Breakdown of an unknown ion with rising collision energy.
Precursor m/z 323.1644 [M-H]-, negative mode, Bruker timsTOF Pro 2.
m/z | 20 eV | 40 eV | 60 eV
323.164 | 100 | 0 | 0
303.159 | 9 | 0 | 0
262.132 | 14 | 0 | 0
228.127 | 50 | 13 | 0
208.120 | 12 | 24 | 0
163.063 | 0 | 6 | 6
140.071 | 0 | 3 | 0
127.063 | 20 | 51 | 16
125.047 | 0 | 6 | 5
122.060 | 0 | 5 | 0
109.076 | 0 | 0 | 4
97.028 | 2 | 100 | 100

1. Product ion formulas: 262.132 C12H16N5O2-, 228.127 C9H15FN5O-, 208.120 C9H14N5O-, 127.063 C4H7N4O-
2. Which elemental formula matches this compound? C14H21FN6O2
3. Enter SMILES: Cc1cc(CN2CC(F)CC2CN(C)Cc2nc(=O)[nH][nH]2)on1
